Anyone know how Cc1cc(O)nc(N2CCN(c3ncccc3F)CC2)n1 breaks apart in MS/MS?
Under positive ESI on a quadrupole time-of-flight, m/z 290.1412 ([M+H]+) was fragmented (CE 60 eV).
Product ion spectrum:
(76.0193,210) / (96.0252,1000) / (109.0404,317) / (111.0561,322) / (112.0566,202) / (113.0516,280) / (139.0674,427) / (152.0828,427).
